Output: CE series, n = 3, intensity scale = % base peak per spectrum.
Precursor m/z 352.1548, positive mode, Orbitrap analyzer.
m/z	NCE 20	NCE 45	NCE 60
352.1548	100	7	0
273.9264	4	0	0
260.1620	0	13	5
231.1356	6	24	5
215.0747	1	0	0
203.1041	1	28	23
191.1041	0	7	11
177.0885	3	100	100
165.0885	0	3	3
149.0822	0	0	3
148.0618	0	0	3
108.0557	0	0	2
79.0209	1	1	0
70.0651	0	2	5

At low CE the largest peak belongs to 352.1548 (C14H22N7O2S+); by high CE, 177.0885 (C7H9N6+) is largest.
1. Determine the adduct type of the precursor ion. [M+H]+
2. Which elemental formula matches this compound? C14H21N7O2S
3. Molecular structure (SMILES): Cn1c(-c2ccn[nH]2)nnc1N1CCC(N2CCCS2(=O)=O)CC1
